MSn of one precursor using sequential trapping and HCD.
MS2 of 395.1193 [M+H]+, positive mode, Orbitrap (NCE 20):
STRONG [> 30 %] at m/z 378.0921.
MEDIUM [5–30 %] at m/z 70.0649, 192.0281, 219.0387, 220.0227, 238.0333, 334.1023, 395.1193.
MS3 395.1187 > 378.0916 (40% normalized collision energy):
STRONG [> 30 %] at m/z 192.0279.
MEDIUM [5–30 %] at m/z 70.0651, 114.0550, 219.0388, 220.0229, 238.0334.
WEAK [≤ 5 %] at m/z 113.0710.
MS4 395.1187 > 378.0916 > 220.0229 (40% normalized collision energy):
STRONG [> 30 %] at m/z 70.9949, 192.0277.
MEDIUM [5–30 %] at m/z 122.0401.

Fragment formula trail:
C17H20FN4O4S+ -(H3N)-> C17H17FN3O4S+ -(C6H10N2O3)-> C11H7FNOS+
State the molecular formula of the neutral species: C17H19FN4O4S
Write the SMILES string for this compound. NC(=O)NCCCC(NC(=O)Cc1csc(-c2ccccc2F)n1)C(=O)O
